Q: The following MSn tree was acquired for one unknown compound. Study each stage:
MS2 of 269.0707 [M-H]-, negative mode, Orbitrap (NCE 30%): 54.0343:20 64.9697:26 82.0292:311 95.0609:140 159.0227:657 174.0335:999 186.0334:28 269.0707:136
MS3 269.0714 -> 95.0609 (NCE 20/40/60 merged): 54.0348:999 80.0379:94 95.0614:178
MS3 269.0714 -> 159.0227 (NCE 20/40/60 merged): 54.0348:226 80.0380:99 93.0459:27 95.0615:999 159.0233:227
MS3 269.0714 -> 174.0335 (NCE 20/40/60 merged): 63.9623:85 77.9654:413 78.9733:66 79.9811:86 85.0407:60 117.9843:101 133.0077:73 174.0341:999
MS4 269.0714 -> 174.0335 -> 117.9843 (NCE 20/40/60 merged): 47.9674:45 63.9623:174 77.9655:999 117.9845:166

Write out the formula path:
C10H13N4O3S- -(C5H6N2O3S)-> C5H7N2-
C10H13N4O3S- -(C5H6N2O)-> C5H7N2O2S-
C10H13N4O3S- -(C5H5NO)-> C5H8N3O2S-
formula: C10H14N4O3S
smiles: Cc1nn(C)cc1S(=O)(=O)NCc1ocnc1C
